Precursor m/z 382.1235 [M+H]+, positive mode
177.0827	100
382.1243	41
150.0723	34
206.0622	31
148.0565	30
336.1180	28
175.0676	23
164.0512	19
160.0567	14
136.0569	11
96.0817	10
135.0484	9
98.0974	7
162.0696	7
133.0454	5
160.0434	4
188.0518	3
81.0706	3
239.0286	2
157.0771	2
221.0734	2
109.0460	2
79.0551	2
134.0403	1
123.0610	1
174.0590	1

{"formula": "C17H20FN3O4S", "fragments": "336.1180 C16H19FN3O2S+, 206.0622 C11H9FNO2+, 177.0827 C10H10FN2+, 150.0723 C9H9FN+, 148.0565 C9H7FN+", "groups": "carboxylic acid; sulfonamide; benzene ring; indole; piperidine; pyrrolidine; aryl fluoride", "smiles": "O=C(O)C(Cc1c[nH]c2cc(F)ccc12)NS(=O)(=O)N1CC2CCC1C2", "instrument": "Bruker timsTOF Pro 2", "collision_energy": "20/40/60 eV combined", "ccs": "180.6"}
